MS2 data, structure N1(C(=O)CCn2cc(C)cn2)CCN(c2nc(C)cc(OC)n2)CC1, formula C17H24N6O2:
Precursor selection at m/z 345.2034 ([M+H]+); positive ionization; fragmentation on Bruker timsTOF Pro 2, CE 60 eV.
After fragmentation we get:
83.025   4,
83.061   74 "C4H7N2+",
84.045   6 "C4H6NO+",
95.062   4 "C5H7N2+",
98.061   9 "C5H8NO+",
107.061   3 "C6H7N2+",
109.077   10 "C6H9N2+",
110.060   6 "C6H8NO+",
121.064   4,
123.056   25 "C6H7N2O+",
134.072   3 "C7H8N3+",
137.072   4 "C7H9N2O+",
140.083   14 "C6H10N3O+",
150.066   6 "C7H8N3O+",
151.075   10,
152.082   6 "C7H10N3O+",
164.082   4 "C8H10N3O+",
166.098   100 "C8H12N3O+",
192.113   18 "C10H14N3O+",
209.140   6 "C10H17N4O+"
Ion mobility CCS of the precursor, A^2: 183.9
